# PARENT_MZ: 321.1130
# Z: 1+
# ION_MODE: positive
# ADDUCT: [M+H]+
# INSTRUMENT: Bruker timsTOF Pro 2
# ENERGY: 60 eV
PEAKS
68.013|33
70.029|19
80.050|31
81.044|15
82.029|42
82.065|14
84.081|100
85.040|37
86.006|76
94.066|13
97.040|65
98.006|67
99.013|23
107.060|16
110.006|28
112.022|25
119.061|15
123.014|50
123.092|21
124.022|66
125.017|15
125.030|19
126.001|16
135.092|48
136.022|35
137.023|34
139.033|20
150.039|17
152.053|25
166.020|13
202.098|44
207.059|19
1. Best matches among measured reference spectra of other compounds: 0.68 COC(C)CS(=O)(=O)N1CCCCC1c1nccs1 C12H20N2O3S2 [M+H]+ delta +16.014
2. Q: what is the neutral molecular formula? C13H16N6O2S
3. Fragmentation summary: 136.022 C7H6NS+; 124.022 C6H6NS+; 123.014 C6H5NS+; 98.006 C4H4NS+; 86.006 C3H4NS+; 84.081 C5H10N+; 82.029 C4H4NO+; 68.013 C3H2NO+
4. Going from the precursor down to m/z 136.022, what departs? C6H11N5O2
5. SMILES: NC(=O)Cn1cc(C(=O)N2CCCCC2c2nccs2)nn1
6. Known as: 2-{4-[2-(1,3-thiazol-2-yl)piperidine-1-carbonyl]-1H-1,2,3-triazol-1-yl}acetamide
